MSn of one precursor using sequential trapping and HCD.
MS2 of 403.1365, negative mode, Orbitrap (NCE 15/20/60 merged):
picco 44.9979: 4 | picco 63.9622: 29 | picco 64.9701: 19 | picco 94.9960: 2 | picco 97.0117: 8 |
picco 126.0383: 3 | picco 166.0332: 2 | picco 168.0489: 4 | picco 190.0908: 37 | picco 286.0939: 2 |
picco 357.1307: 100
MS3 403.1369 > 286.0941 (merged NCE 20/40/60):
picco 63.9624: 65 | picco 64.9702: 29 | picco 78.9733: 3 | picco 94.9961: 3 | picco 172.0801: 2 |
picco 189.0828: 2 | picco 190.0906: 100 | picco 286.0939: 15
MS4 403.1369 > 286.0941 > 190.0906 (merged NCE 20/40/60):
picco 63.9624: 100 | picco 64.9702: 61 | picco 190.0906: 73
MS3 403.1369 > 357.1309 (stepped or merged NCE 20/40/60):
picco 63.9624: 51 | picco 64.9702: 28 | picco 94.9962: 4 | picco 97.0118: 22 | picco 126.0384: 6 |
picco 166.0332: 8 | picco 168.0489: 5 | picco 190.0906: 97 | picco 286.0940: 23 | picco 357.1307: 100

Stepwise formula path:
C17H27N2O5S2- -(C4H7NO3)-> C13H20NO2S2- -(C5H4S)-> C8H16NO2S-
C17H27N2O5S2- -(CH2O2)-> C16H25N2O3S2-
{"adduct": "[M+HCOO]-", "formula": "C16H26N2O3S2", "smiles": "CC(=O)NCCc1ccc(S(=O)(=O)NC2CCCCCCC2)s1"}
